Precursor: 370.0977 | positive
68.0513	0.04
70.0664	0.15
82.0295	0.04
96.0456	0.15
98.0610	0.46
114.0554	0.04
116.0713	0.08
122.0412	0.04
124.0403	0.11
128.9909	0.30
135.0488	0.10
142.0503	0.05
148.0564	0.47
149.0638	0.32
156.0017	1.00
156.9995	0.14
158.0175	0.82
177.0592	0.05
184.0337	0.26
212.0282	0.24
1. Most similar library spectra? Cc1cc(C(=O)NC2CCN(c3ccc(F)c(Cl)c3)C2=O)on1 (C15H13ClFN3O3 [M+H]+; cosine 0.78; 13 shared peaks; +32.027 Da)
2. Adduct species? [M+H]+
3. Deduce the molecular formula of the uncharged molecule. C16H17ClFN3O4
4. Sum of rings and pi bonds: 9
5. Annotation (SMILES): C1CN(C(=O)NC2CCN(c3ccc(F)c(Cl)c3)C2=O)CC1C(=O)O
6. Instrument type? Bruker timsTOF Pro 2
7. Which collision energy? 60 eV
8. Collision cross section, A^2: 189.4
